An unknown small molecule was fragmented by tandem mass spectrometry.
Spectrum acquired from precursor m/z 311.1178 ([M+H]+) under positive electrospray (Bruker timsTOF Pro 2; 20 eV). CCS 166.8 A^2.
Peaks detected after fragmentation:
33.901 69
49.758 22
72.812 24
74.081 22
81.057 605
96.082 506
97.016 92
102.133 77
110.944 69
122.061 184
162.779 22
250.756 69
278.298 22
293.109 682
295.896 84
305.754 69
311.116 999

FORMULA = C13H18N4O3S
SMILES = Cc1ccn(C)c1C(=O)Nc1ccn(CCS(C)(=O)=O)n1
